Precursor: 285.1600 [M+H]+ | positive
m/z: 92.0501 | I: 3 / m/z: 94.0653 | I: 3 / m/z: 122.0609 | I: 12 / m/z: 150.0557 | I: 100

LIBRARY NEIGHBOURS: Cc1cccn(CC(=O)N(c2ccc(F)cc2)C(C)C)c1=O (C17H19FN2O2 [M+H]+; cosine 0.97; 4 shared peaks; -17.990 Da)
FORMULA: C17H20N2O2
GROUPS: amide, benzene ring, pyridine
SMILES: Cc1ccc(OCC(=O)Nc2c(C)cc(C)cc2C)nc1
INSTRUMENT: Bruker timsTOF Pro 2
COLLISION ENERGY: 20 eV
CCS: 237.8
